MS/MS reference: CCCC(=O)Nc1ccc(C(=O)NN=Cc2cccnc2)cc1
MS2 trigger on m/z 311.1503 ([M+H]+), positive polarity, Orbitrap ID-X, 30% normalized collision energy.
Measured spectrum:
- Strong (above 30% of base peak): 105.0445,120.0442,190.0861
- Medium (5-30%): 241.1084,311.1503
- Weak (below 5%): 94.0649,121.0282,293.1399
